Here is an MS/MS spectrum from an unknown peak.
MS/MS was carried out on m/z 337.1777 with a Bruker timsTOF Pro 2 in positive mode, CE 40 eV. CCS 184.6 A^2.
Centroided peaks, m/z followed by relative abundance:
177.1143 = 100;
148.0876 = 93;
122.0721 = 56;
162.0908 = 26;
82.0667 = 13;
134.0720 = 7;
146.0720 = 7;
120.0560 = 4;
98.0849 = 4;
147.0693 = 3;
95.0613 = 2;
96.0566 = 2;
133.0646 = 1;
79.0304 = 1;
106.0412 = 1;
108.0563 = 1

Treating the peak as [M+H]+ leaves a neutral of 337.1777 - 1.0073 = 336.1704 Da.
Elemental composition C18H20N6O (+1.7 ppm, RDBE 12), picked from 41 formulas within 10 ppm.
How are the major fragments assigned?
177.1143 C9H13N4+, loss of C9H8N2O
148.0876 C8H10N3+, loss of C10H11N3O
134.0720 C7H8N3+, loss of C11H13N3O
122.0721 C6H8N3+, loss of C12H13N3O
82.0667 C5H8N+, loss of C13H13N5O
Substructures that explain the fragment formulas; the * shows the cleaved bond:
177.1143 *CN1CCN(c2cnccn2)CC1
148.0876 *CCN(CC*)c1cnccn1
Answer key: 2-{4-[2-(3-phenyl-1,2,4-oxadiazol-5-yl)ethyl]piperazin-1-yl}pyrazine (C18H20N6O); SMILES c1ccc(-c2noc(CCN3CCN(c4cnccn4)CC3)n2)cc1
